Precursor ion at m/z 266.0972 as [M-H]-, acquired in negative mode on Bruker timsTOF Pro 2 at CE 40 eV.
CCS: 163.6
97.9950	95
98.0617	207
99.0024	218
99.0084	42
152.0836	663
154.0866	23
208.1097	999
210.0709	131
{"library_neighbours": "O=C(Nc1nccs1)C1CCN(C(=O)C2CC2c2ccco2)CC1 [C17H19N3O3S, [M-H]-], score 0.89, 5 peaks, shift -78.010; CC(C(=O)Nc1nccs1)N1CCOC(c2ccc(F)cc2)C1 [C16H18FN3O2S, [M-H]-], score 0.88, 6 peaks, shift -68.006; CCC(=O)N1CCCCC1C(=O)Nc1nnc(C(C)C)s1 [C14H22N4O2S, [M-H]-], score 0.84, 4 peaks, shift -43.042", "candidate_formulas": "C20H13N (-1.2 ppm), C12H17N3O2S (+1.2 ppm), C7H12F3N7O (-4.0 ppm); 20 CHNOPSFCl formulas within 10 ppm", "formula": "C12H17N3O2S", "smiles": "C(C)C(=O)N1CCCC(C(=O)Nc2nccs2)C1", "name": "1-propanoyl-N-(1,3-thiazol-2-yl)piperidine-3-carboxamide"}
